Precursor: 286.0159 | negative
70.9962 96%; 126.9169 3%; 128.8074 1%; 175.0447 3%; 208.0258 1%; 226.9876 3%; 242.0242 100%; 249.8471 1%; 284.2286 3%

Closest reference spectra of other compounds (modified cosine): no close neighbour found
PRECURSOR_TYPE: [M-H]-
What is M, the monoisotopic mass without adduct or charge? 287.0228
Molecular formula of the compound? C12H8F3NO2S
Annotated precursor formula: C12H7F3NO2S-
Product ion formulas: 242.0242 C11H7F3NS-
Resolved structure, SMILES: Cc1nc(-c2ccc(C(F)(F)F)cc2)sc1C(=O)O
MS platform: Bruker timsTOF Pro 2
CE: 20/40/60 eV combined
CCS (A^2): 252.9
